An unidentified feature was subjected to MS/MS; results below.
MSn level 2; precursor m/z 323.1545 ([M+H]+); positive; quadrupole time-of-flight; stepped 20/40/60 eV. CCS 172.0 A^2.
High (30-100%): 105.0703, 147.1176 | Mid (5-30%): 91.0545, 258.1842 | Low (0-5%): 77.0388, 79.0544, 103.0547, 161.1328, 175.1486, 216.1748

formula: C15H22N4O2S
name: 1-methyl-5-(1-{[4-(2-methylpropyl)phenyl]methanesulfonyl}ethyl)-1H-1,2,3,4-tetrazole
smiles: C(C)(C)Cc1ccc(CS(=O)(=O)C(C)c2nnnn2C)cc1
